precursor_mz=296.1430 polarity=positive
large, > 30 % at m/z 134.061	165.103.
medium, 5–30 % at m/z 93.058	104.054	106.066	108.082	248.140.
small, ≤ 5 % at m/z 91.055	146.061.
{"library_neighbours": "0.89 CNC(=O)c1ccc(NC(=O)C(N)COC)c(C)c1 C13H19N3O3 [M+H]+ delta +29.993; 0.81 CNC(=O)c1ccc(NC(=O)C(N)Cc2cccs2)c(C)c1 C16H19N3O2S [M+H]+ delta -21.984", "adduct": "[M+H]+", "formula": "C14H21N3O2S", "smiles": "CNC(=O)c1ccc(NC(=O)C(N)CCSC)c(C)c1", "instrument": "Bruker timsTOF Pro 2", "collision_energy": "stepped 20/40/60 eV", "ccs": "177.5"}
